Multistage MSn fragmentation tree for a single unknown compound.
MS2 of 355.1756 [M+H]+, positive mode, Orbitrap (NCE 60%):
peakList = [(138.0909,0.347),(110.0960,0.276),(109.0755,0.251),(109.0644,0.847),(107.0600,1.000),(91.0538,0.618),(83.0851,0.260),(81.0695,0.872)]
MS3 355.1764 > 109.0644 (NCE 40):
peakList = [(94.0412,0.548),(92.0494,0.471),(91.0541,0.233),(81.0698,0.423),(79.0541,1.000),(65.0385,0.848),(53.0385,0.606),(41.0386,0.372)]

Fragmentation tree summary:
C19H23N4O3+ -(C12H14N4O2)-> C7H9O+
What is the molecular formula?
C19H22N4O3
Elucidated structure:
Cc1oncc1C(=O)Nc1ccc(NC(=O)C2CC23CCNCC3)cc1
